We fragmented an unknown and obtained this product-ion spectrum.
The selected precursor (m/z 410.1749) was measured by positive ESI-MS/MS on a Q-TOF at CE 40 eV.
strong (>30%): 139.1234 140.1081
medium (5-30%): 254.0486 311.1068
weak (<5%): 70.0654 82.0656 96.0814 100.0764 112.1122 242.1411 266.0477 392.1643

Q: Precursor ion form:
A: [M+H]+
Q: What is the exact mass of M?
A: 409.1671
Q: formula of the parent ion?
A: C19H28N3O5S+
Q: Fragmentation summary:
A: 392.1643 C19H26N3O4S+; 311.1068 C14H19N2O4S+; 254.0486 C11H12NO4S+; 140.1081 C8H14NO+; 139.1234 C8H15N2+
Q: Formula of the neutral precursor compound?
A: C19H27N3O5S
Q: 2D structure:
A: C(NC(=O)c1ccc(S(=O)(=O)CC(=O)N(C)C)cc1)C(C)N1CCCCC1=O
